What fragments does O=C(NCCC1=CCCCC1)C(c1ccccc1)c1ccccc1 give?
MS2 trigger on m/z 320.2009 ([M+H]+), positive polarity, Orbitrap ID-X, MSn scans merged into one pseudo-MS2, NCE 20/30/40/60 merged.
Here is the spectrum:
strong (>30%): 167.0855 152.0619 196.1120 165.0698 178.0777 320.2005 106.0650
medium (5-30%): 67.0540 212.1070 91.0541 179.0855 134.0599 150.0912 126.1275 109.1010 166.0777 79.0541 224.1071 65.0385 151.0541
